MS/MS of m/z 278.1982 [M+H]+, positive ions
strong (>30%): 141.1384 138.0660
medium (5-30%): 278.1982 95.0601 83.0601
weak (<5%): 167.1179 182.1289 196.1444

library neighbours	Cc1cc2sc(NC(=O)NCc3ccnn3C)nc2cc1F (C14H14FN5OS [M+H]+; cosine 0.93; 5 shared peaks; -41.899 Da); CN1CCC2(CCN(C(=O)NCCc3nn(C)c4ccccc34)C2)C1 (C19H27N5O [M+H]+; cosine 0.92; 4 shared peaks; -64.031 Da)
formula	C14H23N5O
groups	tertiary amine, urea, piperidine, pyrrolidine, imidazole
smiles	CN1CC2CCCN(C(=O)NCc3cncn3C)C2C1
instrument	Orbitrap ID-X
collision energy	NCE 20
